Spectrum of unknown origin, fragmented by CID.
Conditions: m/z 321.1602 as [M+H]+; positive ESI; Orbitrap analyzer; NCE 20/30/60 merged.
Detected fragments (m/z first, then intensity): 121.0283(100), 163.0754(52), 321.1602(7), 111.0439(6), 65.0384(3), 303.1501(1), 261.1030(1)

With [M+H]+ as the ion type, we get M = 321.1602 - 1.0073 = 320.1529.
My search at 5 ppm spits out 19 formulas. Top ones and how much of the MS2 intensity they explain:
C20H20N2O2 +1.4 ppm, 100%
C18H25O3P -3.8 ppm, 100%
C19H25ClO2 -4.3 ppm, 100%
Both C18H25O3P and C20H20N2O2 rationalize the MS/MS pattern to the same extent, and the correct formula is C20H20N2O2 (+1.4 ppm, RDBE 12).
Subformula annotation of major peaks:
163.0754 C10H11O2+, loss of C10H10N2
121.0283 C7H5O2+, loss of C13H16N2
Candidate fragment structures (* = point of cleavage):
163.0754 *C(=O)c1ccc(OC(C)C)cc1
121.0283 *Oc1ccc(C(*)=O)cc1
Conclusion: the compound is Cc1ccc2cccc(NC(=O)c3ccc(OC(C)C)cc3)c2n1, formula C20H20N2O2.
